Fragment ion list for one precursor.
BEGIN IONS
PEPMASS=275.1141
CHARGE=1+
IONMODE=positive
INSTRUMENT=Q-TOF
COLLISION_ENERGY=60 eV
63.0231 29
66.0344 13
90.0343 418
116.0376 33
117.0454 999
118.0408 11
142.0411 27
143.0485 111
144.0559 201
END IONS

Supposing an [M+H]+ ion, M works out to 275.1141 - 1.0073 = 274.1068 Da.
Of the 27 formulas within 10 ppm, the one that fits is C13H14N4O3 (+0.9 ppm, RDBE 9).
Proposed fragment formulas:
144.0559 C8H6N3+, loss of C5H9NO3
117.0454 C7H5N2+, loss of C6H10N2O3
116.0376 C7H4N2+, loss of C6H11N2O3
90.0343 C6H4N+, loss of C7H11N3O3
Which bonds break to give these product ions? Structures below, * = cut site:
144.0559 *c1cccc(-n2cccn2)n1
Formula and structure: C13H14N4O3; COC(=O)CN(C)C(=O)c1cccc(-n2cccn2)n1
